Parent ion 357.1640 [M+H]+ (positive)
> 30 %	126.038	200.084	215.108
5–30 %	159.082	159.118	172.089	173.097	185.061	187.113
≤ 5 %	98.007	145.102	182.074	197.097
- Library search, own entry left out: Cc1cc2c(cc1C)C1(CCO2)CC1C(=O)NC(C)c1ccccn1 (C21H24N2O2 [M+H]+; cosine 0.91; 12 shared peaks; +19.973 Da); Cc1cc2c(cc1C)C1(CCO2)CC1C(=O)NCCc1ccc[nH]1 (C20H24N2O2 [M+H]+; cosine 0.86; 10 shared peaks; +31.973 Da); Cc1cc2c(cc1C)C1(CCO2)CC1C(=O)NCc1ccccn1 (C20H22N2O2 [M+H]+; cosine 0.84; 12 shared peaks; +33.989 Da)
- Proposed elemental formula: C20H24N2O2S
- Main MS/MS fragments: 215.108 C14H15O2+, 200.084 C13H12O2+, 126.038 C6H8NS+
- DBE: 10
- Groups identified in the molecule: amide, benzene ring, thiazole
- Annotation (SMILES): c1(C)cc2c(cc1C)C1(CCO2)CC1C(=O)NC(C)(C)c1nccs1
- Instrument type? Bruker timsTOF Pro 2
- Collision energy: 40 eV
- Collision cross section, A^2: 177.5
